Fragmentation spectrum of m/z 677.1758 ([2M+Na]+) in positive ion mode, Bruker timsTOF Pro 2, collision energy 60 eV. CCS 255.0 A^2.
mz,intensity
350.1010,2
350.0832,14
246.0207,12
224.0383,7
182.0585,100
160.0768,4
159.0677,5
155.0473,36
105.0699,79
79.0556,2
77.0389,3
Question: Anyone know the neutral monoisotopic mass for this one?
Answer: 327.0929
Question: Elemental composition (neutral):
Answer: C18H17NO3S
Question: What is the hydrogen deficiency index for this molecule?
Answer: 11
Question: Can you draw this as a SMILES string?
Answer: CC(c1ccccc1)S(=O)(=O)Cc1cc(-c2ccccc2)on1
